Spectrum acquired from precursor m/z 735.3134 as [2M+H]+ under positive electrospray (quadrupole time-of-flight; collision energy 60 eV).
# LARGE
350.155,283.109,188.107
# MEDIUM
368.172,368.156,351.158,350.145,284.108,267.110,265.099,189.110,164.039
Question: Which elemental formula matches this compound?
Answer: C20H21N3O4
Question: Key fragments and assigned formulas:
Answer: 283.109 C16H15N2O3+, 265.099 C16H13N2O2+, 188.107 C12H14NO+
Question: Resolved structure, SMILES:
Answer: Cc1ncc(C(=O)O)cc1C(=O)NCc1ccc(CN2CCCC2=O)cc1
